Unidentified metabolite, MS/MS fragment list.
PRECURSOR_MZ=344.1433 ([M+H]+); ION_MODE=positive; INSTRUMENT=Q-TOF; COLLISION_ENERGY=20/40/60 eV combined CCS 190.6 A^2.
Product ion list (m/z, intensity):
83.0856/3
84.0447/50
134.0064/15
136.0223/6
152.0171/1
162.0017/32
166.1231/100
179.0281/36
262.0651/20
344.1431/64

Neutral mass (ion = [M+H]+): 344.1433 - 1.0073 = 343.1360 Da.
Formula: C18H21N3O2S, +1.7 ppm, RDBE 10 (one of 59 candidates at 10 ppm).
Given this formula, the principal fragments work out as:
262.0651 C12H12N3O2S+, loss of C6H10
179.0281 C8H7N2OS+, loss of C10H15NO
166.1231 C10H16NO+, loss of C8H6N2OS
162.0017 C8H4NOS+, loss of C10H18N2O
136.0223 C7H6NS+, loss of C11H16N2O2
134.0064 C7H4NS+, loss of C11H18N2O2
84.0447 C4H6NO+, loss of C14H16N2OS
Portions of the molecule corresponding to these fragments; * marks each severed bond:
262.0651 *N1CC(NC(=O)c2cnc3ccsc3c2)CC1=O
179.0281 *NC(=O)c1cnc2ccsc2c1
166.1231 *C1CC(=O)N(C2CCCCC2)C1
162.0017 *C(=O)c1cnc2ccsc2c1
All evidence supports C18H21N3O2S with the connectivity O=C(NC1CC(=O)N(C2CCCCC2)C1)c1cnc2ccsc2c1.
Chiral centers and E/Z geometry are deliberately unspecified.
